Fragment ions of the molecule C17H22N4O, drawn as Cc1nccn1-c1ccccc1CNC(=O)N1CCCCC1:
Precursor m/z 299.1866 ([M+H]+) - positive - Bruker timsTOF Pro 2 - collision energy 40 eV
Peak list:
86.0975: 0.022
103.0552: 0.021
112.0767: 0.043
130.0660: 0.271
157.0768: 0.054
171.0924: 0.031
214.0981: 1.000
Collision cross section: 171.5
